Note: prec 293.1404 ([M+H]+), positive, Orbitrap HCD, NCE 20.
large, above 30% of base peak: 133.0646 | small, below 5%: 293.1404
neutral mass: 292.1324
candidate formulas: C9H18ClFN8 (+1.5 ppm), C17H16N4O (+2.4 ppm), C13H24O5S (-4.5 ppm), C9H20F4N4S (-4.6 ppm); 14 CHNOPSFCl formulas within 5 ppm
formula: C17H16N4O
fragments: 133.0646 C9H9O+
groups: amide, benzene ring
smiles: Cc1cc(C)cc(C(=O)Nc2ccccc2-c2ncn[nH]2)c1
